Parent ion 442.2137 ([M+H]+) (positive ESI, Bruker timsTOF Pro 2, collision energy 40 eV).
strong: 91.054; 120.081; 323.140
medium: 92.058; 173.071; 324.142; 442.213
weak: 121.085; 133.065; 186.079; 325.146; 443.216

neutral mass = 441.2052
precursor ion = C27H28N3O3+
fragments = 323.140 C19H19N2O3+, 186.079 C11H10N2O+, 173.071 C10H9N2O+, 120.081 C8H10N+, 91.054 C7H7+
diagnostic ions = 91.054 = benzyl/tropylium
formula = C27H27N3O3
rdbe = 16
groups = lactam, alcohol, benzene ring, imidazole
name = 1-benzyl-4-[1-(2-hydroxy-3-phenoxypropyl)-1H-1,3-benzodiazol-2-yl]pyrrolidin-2-one
smiles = O=C1CC(c2nc3ccccc3n2CC(O)COc2ccccc2)CN1Cc1ccccc1
